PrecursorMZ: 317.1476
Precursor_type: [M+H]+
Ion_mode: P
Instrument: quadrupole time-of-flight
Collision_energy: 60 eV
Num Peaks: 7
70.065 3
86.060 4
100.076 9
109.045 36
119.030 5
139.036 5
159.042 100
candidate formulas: C15H19F3N2O2 (+1.5 ppm), C12H20F4N2O3 (-2.2 ppm), C13H24N4OS2 (+3.7 ppm); 43 CHNOPSFCl formulas within 10 ppm
formula: C15H19F3N2O2
diagnostic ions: 100.076 = methylene-morpholinium
rdbe: 6
smiles: NC(=O)C1CN(CCCc2ccc(C(F)(F)F)cc2)CCO1
name: 4-{3-[4-(trifluoromethyl)phenyl]propyl}morpholine-2-carboxamide
